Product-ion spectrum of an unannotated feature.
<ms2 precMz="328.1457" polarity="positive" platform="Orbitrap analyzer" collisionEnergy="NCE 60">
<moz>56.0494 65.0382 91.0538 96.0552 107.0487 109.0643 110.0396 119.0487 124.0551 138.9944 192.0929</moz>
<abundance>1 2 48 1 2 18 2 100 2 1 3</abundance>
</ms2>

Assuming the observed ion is [M+H]+, M is 328.1457 - 1.0073 = 327.1384 Da.
Formula: C18H18FN3O2, +0.4 ppm, RDBE 11 (one of 21 candidates at 5 ppm).
Identify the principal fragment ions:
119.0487 C8H7O+, loss of C10H12FN3O
91.0538 C7H7+, loss of C11H12FN3O2
Formula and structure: C18H18FN3O2; c1cc(NC(=O)CC(C)=NNC(=O)c2ccccc2C)ccc1F
